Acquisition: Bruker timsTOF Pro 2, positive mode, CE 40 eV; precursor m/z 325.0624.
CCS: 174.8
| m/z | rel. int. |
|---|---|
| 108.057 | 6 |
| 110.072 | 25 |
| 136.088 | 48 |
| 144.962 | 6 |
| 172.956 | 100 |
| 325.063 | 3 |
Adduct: [M+H]+
Candidate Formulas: C14H14Cl2N4O (+2.0 ppm), C7H16ClF2N4O4P (-4.5 ppm), C11H20Cl2F2O2S (+6.8 ppm), C9H16ClF3N2O3S (+8.9 ppm), C15H17ClN2S2 (+9.1 ppm); 98 CHNOPSFCl formulas within 10 ppm
Formula: C14H14Cl2N4O
Smiles: CC(NC(=O)c1ccc(Cl)cc1Cl)c1nnc2n1CCC2
